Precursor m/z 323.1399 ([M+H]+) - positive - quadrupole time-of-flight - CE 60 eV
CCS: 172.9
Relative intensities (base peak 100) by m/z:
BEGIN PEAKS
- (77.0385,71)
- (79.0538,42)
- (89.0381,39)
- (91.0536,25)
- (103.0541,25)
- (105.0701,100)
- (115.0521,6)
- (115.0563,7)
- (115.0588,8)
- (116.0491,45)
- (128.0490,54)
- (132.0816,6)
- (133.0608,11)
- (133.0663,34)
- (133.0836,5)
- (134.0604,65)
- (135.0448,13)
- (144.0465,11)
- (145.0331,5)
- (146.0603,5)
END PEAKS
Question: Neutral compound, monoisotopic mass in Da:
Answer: 322.1317
Question: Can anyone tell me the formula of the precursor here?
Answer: C19H19N2O3+
Question: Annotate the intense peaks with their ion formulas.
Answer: 134.0604 C8H8NO+; 128.0490 C9H6N+; 116.0491 C8H6N+; 105.0701 C8H9+; 77.0385 C6H5+
Question: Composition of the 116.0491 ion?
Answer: C8H6N+
Question: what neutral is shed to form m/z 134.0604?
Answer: C11H11NO2
Question: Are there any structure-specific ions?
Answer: 91.0536 = benzyl/tropylium, 77.0385 = phenyl
Question: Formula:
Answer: C19H18N2O3
Question: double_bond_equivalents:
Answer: 12
Question: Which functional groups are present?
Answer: amide, lactam, alcohol, benzene ring
Question: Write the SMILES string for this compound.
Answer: O=C1NCC(C(=O)NC2c3ccccc3CC2O)c2ccccc21
Question: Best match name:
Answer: N-[(1S,2S)-2-hydroxy-2,3-dihydro-1H-inden-1-yl]-1-oxo-1,2,3,4-tetrahydroisoquinoline-4-carboxamide
